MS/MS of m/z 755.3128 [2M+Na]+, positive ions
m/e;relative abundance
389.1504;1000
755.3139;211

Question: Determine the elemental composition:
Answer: C18H26N2O4S
Question: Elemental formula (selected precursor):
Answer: C36H52N4NaO8S2+
Question: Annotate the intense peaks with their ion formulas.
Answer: 389.1504 C18H26N2NaO4S+
Question: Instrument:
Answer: Bruker timsTOF Pro 2
Question: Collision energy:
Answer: 20 eV
Question: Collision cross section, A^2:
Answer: 265.2
